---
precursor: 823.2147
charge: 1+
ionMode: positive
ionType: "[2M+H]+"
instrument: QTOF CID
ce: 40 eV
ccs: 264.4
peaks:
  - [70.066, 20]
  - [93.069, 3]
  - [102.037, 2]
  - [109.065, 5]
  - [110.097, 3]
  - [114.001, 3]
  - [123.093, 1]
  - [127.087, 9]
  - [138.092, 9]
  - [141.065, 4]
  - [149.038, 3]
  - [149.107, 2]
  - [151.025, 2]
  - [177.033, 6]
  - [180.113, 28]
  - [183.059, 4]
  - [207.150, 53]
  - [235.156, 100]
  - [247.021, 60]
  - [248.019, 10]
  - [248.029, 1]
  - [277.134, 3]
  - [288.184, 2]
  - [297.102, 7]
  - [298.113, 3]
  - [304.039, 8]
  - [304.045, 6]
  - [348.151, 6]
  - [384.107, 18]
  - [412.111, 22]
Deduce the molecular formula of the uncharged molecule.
C16H21N5O4S2
Write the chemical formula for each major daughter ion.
247.021 C8H11N2O3S2+; 235.156 C12H19N4O+; 207.150 C12H19N2O+
Output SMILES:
C1CC(C(=O)NCCC2(CCC#C)N=N2)N(S(=O)(=O)c2sc(=O)[nH]c2C)C1
